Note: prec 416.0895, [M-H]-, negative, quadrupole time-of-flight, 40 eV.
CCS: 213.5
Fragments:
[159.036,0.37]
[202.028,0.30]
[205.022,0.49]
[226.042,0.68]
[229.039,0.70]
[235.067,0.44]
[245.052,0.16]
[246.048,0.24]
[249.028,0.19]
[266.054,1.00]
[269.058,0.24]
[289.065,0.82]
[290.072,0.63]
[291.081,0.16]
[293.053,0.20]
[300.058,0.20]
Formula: C18H11F4N7O
Precursor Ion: C18H10F4N7O-
Fragments: 289.065 C12H7F2N6O-, 229.039 C10H5F4N2-, 159.036 C9H4FN2-
Smiles: c1(-c2nnn[nH]2)cccc(NC(=O)c2cnn(-c3ccc(F)cc3)c2C(F)(F)F)c1
Name: 1-(4-fluorophenyl)-N-[3-(1H-1,2,3,4-tetrazol-5-yl)phenyl]-5-(trifluoromethyl)-1H-pyrazole-4-carboxamide
